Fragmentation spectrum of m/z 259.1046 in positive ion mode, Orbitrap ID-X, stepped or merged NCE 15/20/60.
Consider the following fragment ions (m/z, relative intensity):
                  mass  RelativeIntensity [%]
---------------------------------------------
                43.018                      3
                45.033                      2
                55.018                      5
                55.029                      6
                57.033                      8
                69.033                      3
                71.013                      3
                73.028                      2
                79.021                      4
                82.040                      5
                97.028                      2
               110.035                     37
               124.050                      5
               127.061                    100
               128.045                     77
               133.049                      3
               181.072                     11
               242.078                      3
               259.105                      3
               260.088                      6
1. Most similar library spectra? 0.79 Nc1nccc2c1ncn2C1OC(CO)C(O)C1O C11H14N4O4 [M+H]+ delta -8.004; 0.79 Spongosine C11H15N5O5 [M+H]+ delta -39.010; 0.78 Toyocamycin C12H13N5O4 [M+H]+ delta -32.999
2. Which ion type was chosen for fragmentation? [M+H]+
3. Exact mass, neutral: 258.0964
4. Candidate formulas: C12H13F3N2O (-2.6 ppm), C7H19N2O6P (-2.9 ppm), C5H10F4N8 (+3.4 ppm), C9H14N4O5 (+3.5 ppm); 12 CHNOPSFCl formulas within 5 ppm
5. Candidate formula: C9H14N4O5
6. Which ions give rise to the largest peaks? 181.072 C7H9N4O2+, 127.061 C4H7N4O+, 110.035 C4H4N3O+
7. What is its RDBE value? 5
8. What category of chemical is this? Nucleosides, nucleotides, and analogues / Imidazole ribonucleosides and ribonucleotides
9. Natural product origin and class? Carbohydrates > Nucleosides
10. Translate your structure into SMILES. NC(=O)c1ncn(C2OC(CO)C(O)C2O)c1N
11. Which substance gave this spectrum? Acadesine
12. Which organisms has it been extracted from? Neurospora crassa
